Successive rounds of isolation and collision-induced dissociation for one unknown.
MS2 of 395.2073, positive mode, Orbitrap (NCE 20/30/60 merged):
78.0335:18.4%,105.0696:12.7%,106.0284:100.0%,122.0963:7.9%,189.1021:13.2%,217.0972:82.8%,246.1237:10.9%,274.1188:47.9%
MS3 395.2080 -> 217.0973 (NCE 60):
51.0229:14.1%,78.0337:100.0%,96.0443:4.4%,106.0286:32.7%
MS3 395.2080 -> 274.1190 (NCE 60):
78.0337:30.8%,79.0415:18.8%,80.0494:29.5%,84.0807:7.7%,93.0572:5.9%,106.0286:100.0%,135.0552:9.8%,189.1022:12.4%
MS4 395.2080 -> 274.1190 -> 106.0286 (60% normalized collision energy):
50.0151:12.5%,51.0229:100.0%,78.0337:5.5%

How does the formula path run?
C22H27N4O3+ -(C10H14N2O)-> C12H13N2O2+
C22H27N4O3+ -(C8H11N)-> C14H16N3O3+ -(C8H12N2O2)-> C6H4NO+
{"adduct": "[M+H]+", "formula": "C22H26N4O3", "smiles": "O=C(NCC(=O)NCCc1ccccc1)C1CCCN(C(=O)c2ccncc2)C1"}
